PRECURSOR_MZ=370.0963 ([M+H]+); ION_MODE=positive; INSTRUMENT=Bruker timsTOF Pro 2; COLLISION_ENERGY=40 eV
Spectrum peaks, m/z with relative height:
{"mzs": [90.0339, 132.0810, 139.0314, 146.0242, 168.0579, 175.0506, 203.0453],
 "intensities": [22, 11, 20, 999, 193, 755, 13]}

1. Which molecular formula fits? C19H16ClN3O3
2. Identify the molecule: 3-[2-(7-chloro-1,2,3,4-tetrahydroisoquinolin-2-yl)-2-oxoethyl]-1,2,3,4-tetrahydroquinazoline-2,4-dione
3. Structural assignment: O=C(Cn1c(=O)[nH]c2ccccc2c1=O)N1CCc2ccc(Cl)cc2C1
